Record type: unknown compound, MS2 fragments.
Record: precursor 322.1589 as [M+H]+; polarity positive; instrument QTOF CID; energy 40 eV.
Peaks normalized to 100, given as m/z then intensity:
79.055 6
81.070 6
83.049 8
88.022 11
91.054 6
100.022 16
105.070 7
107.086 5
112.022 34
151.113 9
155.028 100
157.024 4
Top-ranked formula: C16H23N3O2S
Known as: 1-[(2-methyl-1,3-thiazol-5-yl)methyl]-3-{4-oxaspiro[bicyclo[3.2.0]heptane-6,1'-cyclopentan]-7-yl}urea
In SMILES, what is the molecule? Cc1ncc(CNC(=O)NC2C3CCOC3C23CCCC3)s1
